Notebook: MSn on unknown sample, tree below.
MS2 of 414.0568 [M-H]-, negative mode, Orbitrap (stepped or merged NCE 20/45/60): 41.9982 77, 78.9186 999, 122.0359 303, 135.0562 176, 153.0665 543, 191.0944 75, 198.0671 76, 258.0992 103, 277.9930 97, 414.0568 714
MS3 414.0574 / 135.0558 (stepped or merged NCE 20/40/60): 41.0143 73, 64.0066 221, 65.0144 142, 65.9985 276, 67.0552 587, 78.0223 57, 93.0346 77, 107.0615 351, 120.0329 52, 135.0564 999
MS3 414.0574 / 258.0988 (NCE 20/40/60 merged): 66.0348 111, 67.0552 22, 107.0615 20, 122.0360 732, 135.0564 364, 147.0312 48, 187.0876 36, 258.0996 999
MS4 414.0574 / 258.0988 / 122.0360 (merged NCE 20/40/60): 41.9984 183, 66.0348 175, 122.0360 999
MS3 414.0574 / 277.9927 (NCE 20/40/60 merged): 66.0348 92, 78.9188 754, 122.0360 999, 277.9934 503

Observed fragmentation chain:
C18H17BrN5O2-, minus C11H10BrN3O gives C7H7N2O-
C18H17BrN5O2-, minus C6H5Br gives C12H12N5O2-, minus C7H8N2O gives C5H4N3O-
C18H17BrN5O2-, minus C7H8N2O gives C11H9BrN3O-
1. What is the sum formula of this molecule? C18H18BrN5O2
2. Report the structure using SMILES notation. C(C)Cc1cc(=O)nc(-n2nc(C)cc2NC(=O)c2ccccc2Br)[nH]1
